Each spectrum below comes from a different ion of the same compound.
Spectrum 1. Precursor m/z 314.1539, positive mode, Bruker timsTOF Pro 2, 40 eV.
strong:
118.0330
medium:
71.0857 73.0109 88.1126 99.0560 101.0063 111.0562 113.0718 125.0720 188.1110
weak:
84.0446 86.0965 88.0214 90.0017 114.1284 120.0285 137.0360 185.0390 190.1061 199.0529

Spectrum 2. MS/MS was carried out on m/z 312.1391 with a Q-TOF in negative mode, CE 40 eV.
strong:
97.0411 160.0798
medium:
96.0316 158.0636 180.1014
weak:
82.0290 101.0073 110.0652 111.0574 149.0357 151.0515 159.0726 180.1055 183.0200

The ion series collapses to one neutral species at 313.1466 from 314.1539 as [M+H]+, 313.1464 from 312.1391 as [M-H]-.
Assigned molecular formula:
C14H23N3O3S
Assigned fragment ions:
from the [M-H]- precursor, 160.0798 C7H14NOS-, 159.0726 C7H13NOS-, 158.0636 C7H12NOS-, 97.0411 C4H5N2O-, 96.0316 C4H4N2O-
Q: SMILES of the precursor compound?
Cc1cc(NC(=O)C(C)SCC(=O)NC(C)C(C)C)no1
